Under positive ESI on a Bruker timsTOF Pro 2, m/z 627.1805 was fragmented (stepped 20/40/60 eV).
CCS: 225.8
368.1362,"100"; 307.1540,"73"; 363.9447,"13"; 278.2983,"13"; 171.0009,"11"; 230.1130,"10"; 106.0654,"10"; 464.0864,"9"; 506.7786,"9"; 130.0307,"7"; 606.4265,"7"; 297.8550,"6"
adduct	[2M+H]+
formula	C16H12FN3O3
smiles	Cn1ccc(C(=O)Nc2cc(-c3ccccc3F)no2)cc1=O
name	N-[3-(2-fluorophenyl)-1,2-oxazol-5-yl]-1-methyl-2-oxo-1,2-dihydropyridine-4-carboxamide
